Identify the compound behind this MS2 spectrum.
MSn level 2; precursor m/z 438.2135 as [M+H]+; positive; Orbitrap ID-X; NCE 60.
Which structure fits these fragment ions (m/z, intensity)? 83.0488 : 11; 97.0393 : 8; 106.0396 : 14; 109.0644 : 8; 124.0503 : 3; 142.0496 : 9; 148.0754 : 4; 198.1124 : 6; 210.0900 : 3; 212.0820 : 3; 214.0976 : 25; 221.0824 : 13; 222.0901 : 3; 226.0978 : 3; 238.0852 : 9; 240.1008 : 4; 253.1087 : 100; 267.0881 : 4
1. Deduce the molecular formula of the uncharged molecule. C23H27N5O4
2. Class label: Azoles
3. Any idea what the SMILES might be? COc1ccc(-c2nc3cnccn3c2NCCC(=O)N2CCC3(CC2)OCCO3)cc1
4. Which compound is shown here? 1-{1,4-DIOXA-8-AZASPIRO[4.5]DECAN-8-YL}-3-{[2-(4-METHOXYPHENYL)IMIDAZO[1,2-A]PYRAZIN-3-YL]AMINO}PROPAN-1-ONE
